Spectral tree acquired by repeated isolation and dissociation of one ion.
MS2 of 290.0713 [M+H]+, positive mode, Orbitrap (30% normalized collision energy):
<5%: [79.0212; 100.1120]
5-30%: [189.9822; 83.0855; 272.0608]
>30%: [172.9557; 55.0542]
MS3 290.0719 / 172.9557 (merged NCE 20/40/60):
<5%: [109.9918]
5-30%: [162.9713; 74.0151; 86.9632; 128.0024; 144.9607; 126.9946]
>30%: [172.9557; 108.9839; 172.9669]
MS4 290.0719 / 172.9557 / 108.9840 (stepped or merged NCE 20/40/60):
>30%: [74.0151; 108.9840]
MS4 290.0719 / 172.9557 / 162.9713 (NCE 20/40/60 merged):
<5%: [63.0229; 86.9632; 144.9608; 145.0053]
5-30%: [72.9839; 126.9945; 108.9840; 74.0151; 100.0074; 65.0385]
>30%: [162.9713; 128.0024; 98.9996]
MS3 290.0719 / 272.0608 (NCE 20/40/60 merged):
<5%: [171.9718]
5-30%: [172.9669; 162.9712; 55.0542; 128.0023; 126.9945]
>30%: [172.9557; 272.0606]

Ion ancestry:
C13H18Cl2NO2+, minus C6H15NO gives C7H3Cl2O+, minus CHClO gives C6H2Cl+
C13H18Cl2NO2+, minus H2O gives C13H16Cl2NO+
Formula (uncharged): C13H17Cl2NO2
Resolved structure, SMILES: C(O)C(CC(C)C)NC(=O)c1cc(Cl)cc(Cl)c1
